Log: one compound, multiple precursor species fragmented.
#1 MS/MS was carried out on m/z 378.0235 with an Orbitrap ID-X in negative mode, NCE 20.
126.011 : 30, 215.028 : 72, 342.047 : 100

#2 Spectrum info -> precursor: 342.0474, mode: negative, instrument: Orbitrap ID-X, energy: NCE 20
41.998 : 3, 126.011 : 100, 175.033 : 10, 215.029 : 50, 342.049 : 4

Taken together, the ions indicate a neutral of 343.0541 from 378.0235 as [M+Cl]-, 343.0547 from 342.0474 as [M-H]-.
{"formula": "C17H14ClN3OS", "fragments": "from the [M-H]- precursor, 215.029 C11H7N2OS-; 126.011 C6H5ClN-; 41.998 CNO-", "smiles": "O=C(NCc1ccnc(-c2cccs2)c1)Nc1ccccc1Cl"}
